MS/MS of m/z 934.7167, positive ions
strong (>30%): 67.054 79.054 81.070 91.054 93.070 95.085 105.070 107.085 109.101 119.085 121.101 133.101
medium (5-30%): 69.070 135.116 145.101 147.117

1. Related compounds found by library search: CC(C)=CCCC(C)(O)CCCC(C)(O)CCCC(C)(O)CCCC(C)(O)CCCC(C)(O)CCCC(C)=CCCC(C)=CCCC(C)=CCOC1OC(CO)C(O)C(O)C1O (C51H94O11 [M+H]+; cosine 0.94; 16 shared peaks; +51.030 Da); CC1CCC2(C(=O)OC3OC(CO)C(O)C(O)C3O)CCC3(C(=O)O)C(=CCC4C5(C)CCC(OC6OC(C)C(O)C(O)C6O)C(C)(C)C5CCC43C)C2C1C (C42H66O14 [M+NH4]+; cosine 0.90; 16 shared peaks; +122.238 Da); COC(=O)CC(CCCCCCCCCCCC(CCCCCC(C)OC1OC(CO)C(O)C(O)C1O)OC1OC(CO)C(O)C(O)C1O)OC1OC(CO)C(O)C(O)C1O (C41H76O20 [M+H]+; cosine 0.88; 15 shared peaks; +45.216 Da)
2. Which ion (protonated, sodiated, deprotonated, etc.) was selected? [M+NH4]+
3. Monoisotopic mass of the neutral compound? 916.6851
4. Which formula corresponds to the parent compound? C51H96O13
5. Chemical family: Lipids and lipid-like molecules > Prenol lipids > Polyterpenoids
6. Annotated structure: CC(C)=CCCC(C)(O)CCCC(C)(O)CCCC(C)(O)CCCC(C)(O)CCCC(C)(O)CCCC(C)(O)C(O)CCC(C)=CCCC(C)=CCOC1OC(CO)C(O)C(O)C1O
7. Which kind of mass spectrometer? Orbitrap ID-X
8. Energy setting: 60% (normalized)
